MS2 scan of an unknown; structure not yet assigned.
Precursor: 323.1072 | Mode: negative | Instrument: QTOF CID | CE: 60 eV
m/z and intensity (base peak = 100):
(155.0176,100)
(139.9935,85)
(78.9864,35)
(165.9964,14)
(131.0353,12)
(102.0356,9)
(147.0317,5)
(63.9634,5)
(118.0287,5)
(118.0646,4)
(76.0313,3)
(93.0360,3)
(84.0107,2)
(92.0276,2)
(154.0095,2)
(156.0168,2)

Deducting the [M-H]- adduct from the precursor gives 323.1072 + 1.0073 = 324.1145 Da.
There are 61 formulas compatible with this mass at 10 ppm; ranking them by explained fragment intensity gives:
C15H20N2O4S +0.3 ppm, 98%
C14H18FN4O2P -2.0 ppm, 97%
C9H21N6O3PS +3.5 ppm, 93%
C12H21FN2O5S -3.2 ppm, 91%
In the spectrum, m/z 63.9634 is attributed to O2S- from C15H20N2O4S, which C14H18FN4O2P cannot reproduce.
Looks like C15H20N2O4S is the answer: fragments fit, +0.3 ppm, RDBE 7.
Here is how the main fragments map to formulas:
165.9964 C7H4NO2S-, loss of C8H15NO2
155.0176 C7H7O2S-, loss of C8H12N2O2
139.9935 C6H4O2S-, loss of C9H15N2O2
118.0646 C8H8N-, loss of C7H11NO4S
102.0356 C7H4N-, loss of C8H15NO4S
93.0360 C6H5O-, loss of C9H14N2O3S
78.9864 CH3O2S-, loss of C14H16N2O2
76.0313 C6H4-, loss of C9H15N2O4S
63.9634 O2S-, loss of C15H19N2O2
Portions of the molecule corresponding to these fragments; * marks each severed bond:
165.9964 *NCc1ccc(S(*)(=O)=O)cc1
155.0176 *c1ccc(S(C)(=O)=O)cc1
139.9935 *c1ccc(S(*)(=O)=O)cc1
102.0356 *NCc1ccc(*)cc1
These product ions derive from CS(=O)(=O)c1ccc(CNC(=O)N2CC3CCC(C2)O3)cc1, molecular formula C15H20N2O4S.
